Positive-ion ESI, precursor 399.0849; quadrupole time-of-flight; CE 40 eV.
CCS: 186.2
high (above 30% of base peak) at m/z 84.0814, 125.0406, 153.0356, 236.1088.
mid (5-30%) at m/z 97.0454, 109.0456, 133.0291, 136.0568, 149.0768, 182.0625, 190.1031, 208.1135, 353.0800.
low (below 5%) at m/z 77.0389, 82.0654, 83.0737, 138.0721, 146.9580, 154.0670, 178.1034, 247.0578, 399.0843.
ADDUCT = [M+H]+
FORMULA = C17H19FN2O4S2
SMILES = C1CN(C(C(=O)O)c2ccccc2F)CCC1NS(=O)(=O)c1cccs1
